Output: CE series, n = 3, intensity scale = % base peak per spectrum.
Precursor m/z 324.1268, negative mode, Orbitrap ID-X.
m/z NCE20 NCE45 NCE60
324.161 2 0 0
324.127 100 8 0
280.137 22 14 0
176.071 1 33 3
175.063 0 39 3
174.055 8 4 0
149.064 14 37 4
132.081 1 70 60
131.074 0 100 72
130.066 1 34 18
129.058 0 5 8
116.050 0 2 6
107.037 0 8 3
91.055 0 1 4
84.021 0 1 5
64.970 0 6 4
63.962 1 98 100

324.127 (C16H22NO4S-) dominates at low energy and 63.962 (O2S-) at high energy.
ADDUCT	[M-H]-
FRAGMENTS	280.137 C15H22NO2S-; 176.071 C10H10NO2-; 175.063 C10H9NO2-; 149.064 C6H13O2S-; 132.081 C9H10N-; 131.074 C9H9N-; 130.066 C9H8N-; 63.962 O2S-
FORMULA	C16H23NO4S
SMILES	CC(C)(C)CCS(=O)(=O)Nc1ccc(C2CC2C(=O)O)cc1
